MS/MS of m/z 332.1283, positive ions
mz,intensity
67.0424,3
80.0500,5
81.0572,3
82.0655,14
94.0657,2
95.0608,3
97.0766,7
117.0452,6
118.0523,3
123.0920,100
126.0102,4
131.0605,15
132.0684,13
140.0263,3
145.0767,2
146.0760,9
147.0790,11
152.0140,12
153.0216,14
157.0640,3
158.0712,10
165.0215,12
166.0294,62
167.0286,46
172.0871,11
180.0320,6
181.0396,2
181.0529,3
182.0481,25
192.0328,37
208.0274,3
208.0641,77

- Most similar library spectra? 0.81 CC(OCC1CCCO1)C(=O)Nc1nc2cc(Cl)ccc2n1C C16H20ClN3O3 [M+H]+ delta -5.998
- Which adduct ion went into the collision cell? [M+H]+
- What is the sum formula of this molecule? C16H18ClN5O
- Which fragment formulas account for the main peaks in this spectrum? 123.0920 C7H11N2+, 117.0452 C7H5N2+, 97.0766 C5H9N2+
- Which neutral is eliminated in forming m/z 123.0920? C9H8ClN3O
- Which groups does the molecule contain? amide; benzene ring; imidazole; pyrazole; aryl chloride
- Predicted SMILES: Cc1cc(C)n(C(C)C(=O)Nc2nc3cccc(Cl)c3n2C)n1
- Instrument: Bruker timsTOF Pro 2
- Energy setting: 60 eV
- CCS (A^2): 180.0
